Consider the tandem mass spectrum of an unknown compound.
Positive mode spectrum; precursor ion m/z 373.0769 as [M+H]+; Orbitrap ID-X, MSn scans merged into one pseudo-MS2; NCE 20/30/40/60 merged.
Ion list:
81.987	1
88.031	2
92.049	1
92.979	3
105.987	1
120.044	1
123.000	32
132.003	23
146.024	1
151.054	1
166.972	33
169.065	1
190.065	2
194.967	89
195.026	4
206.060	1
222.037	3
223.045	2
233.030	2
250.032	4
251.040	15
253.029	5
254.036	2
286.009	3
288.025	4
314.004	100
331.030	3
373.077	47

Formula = C19H17ClN2O2S
Smiles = CC(C)NC(=O)c1cccc(NC(=O)c2sc3ccccc3c2Cl)c1
